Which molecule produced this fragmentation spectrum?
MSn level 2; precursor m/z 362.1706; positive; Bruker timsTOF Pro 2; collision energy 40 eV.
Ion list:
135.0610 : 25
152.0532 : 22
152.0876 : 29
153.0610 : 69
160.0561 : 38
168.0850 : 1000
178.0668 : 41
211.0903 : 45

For [M+H]+ the neutral molecule weighs 362.1706 - 1.0073 = 361.1633.
Filtering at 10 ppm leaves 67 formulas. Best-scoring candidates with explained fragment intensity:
C13H24ClN7O3 +1.1 ppm, 100%
C12H24N7O4P +1.6 ppm, 100%
C19H24FN3OS +2.5 ppm, 100%
Tie-break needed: C19H24FN3OS = C13H24ClN7O3 on fragment coverage. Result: C19H24FN3OS (+2.5 ppm, RDBE 9).
So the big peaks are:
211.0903 C10H15N2OS+, loss of C9H10FN
178.0668 C10H9FNO+, loss of C9H16N2S
160.0561 C10H7FN+, loss of C9H18N2OS
153.0610 C8H11NS+, loss of C11H14FN2O
The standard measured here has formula C19H24FN3OS and structure CC(NC(=O)N1CCc2cc(F)ccc2C1)c1nc(C(C)(C)C)cs1.
